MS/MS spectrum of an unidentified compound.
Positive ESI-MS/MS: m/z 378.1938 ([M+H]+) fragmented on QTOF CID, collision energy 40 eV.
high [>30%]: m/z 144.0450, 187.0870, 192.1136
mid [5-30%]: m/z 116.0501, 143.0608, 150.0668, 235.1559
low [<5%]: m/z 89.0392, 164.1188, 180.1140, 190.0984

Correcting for [M+H]+, the parent compound comes out at 378.1938 - 1.0073 = 377.1865 Da.
At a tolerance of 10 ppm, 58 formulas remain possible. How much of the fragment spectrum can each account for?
C18H24FN5O3 +0.5 ppm, 100%
C21H23N5O2 +3.6 ppm, 100%
C16H24ClN9 +5.8 ppm, 100%
C16H21F2N9 -6.0 ppm, 100%
C16H24ClN9 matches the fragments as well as C21H23N5O2; still, the formula is C21H23N5O2 (+3.6 ppm, RDBE 13).
Consistent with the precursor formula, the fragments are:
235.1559 C12H19N4O+, loss of C9H5NO
192.1136 C10H14N3O+, loss of C11H10N2O
187.0870 C11H11N2O+, loss of C10H13N3O
150.0668 C7H8N3O+, loss of C14H16N2O
144.0450 C9H6NO+, loss of C12H18N4O
143.0608 C9H7N2+, loss of C12H17N3O2
116.0501 C8H6N+, loss of C13H18N4O2
Parts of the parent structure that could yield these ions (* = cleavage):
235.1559 *N1CCOC(c2ccnc(N3CCCC3)n2)C1
144.0450 *C(=O)c1cccc2cc[nH]c12
116.0501 *c1cccc2cc[nH]c12
Taken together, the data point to O=C(c1cccc2cc[nH]c12)N1CCOC(c2ccnc(N3CCCC3)n2)C1 (C21H23N5O2).
